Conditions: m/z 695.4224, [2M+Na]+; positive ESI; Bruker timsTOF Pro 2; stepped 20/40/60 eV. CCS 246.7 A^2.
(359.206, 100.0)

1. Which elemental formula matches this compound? C17H28N4O3
2. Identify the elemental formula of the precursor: C34H56N8NaO6+
3. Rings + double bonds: 6
